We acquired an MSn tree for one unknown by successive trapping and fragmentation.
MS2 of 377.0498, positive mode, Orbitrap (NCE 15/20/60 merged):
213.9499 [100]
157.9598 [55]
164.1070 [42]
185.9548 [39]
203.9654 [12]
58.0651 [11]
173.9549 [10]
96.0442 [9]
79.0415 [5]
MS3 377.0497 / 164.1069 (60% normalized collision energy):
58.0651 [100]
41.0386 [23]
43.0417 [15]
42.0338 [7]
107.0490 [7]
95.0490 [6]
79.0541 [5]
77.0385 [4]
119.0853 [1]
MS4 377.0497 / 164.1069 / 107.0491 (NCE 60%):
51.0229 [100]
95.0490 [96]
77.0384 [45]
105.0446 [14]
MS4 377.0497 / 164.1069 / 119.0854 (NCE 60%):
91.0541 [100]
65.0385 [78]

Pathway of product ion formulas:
C17H18BrN2O3+, minus C7H4BrNO2 gives C10H14NO+, minus C3H7N gives C7H7O+
C17H18BrN2O3+, minus C7H4BrNO2 gives C10H14NO+, minus CH3NO gives C9H11+
Which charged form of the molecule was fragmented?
[M+H]+
Neutral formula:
C17H17BrN2O3
Give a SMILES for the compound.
CC1CN(C(=O)Cn2cc(Br)ccc2=O)Cc2ccccc2O1
